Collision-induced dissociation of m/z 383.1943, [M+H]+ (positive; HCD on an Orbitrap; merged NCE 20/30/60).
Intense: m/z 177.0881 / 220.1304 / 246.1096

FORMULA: C18H22N8O2
FRAGMENTS: 246.1096 C10H12N7O+, 220.1304 C9H14N7+, 177.0881 C7H9N6+
SMILES: c1cc(NC(=O)N2CCN(c3ncnc4c3nnn4C)CC2)ccc1OCC
